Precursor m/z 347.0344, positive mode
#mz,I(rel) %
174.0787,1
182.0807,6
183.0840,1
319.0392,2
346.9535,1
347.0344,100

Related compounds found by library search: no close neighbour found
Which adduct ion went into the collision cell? [M+H]+
Candidate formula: C17H12Cl2N2O2
SMILES: Cc1nc2ccccc2nc1OCC(=O)c1ccc(Cl)c(Cl)c1
Which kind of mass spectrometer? Orbitrap ID-X
Which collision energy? NCE 20
